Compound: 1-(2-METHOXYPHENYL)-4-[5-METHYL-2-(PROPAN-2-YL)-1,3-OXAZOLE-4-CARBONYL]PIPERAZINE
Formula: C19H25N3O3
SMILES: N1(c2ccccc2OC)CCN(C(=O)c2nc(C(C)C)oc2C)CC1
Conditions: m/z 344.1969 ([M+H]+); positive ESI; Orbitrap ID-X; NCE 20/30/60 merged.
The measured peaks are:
ms2 = [(43.0176, 4), (55.0539, 7, "C4H7+"), (82.0647, 51, "C5H8N+"), (96.0803, 4, "C6H10N+"), (98.0962, 9, "C6H12N+"), (109.0392, 6, "C5H5N2O+"), (110.0596, 5, "C6H8NO+"), (120.0441, 4, "C7H6NO+"), (124.0754, 11, "C7H10NO+"), (128.0339, 4), (150.0914, 6, "C9H12NO+"), (151.0863, 15, "C8H11N2O+"), (170.0811, 69), (195.1128, 94, "C10H15N2O2+"), (208.1558, 7), (221.1286, 35, "C12H17N2O2+"), (301.1552, 51, "C17H21N2O3+"), (344.1966, 100, "C19H26N3O3+")]
